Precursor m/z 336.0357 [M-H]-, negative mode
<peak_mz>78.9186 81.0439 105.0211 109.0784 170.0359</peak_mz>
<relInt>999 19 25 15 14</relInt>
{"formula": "C14H16BrN3O2", "diagnostic_ions": "78.9186 = bromide", "groups": "amide, methoxy, benzene ring, pyrazole, aryl bromide", "smiles": "COc1ccc(Br)c(NC(=O)c2cc(C(C)C)[nH]n2)c1", "instrument": "Bruker timsTOF Pro 2", "collision_energy": "60 eV", "ccs": "173.8"}
